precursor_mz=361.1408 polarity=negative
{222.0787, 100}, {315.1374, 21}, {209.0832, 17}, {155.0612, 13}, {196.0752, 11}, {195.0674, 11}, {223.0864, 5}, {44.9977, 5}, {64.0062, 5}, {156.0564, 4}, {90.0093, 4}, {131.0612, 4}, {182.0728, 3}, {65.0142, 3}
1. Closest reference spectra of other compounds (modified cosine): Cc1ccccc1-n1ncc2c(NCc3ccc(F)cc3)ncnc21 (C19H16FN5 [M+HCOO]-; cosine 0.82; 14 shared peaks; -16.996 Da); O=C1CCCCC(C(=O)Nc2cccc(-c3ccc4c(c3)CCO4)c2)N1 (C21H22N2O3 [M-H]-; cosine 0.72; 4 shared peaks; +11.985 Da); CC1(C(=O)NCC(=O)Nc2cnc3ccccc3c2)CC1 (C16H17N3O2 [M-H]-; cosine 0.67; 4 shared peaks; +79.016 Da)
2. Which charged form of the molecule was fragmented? [M+HCOO]-
3. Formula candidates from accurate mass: C17H20N2O4 (+0.9 ppm), C18H16N6 (-3.3 ppm), C13H27F2O2PS (-3.6 ppm); 22 CHNOPSFCl formulas within 5 ppm
4. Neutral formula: C18H16N6
5. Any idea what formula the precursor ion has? C19H17N6O2-
6. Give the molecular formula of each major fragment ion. 315.1374 C18H15N6-; 222.0787 C12H8N5-; 209.0832 C12H9N4-
7. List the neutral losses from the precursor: CH2O2 (formic acid from the adduct) to 315.1374
8. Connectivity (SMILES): Cc1cccc(-n2ncc3c(NCc4cccnc4)ncnc32)c1
9. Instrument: Orbitrap ID-X
10. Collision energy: NCE 60%
